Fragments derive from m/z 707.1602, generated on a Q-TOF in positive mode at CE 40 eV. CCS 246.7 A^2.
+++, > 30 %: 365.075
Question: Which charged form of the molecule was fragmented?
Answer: [2M+Na]+
Question: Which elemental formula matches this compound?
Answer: C15H16F2N2O3S
Question: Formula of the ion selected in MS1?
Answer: C30H32F4N4NaO6S2+
